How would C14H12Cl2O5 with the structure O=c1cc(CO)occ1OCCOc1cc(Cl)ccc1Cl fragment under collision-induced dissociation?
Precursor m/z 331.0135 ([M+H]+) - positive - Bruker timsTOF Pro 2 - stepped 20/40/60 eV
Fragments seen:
(69.0343 m/z, 2)
(89.0394 m/z, 4)
(91.0548 m/z, 3)
(97.0290 m/z, 8)
(108.9846 m/z, 2)
(113.0240 m/z, 3)
(125.0163 m/z, 12)
(143.0343 m/z, 38)
(154.0183 m/z, 7)
(169.0500 m/z, 100)
(188.9873 m/z, 4)
(331.0138 m/z, 27)
Ion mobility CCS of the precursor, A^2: 172.2
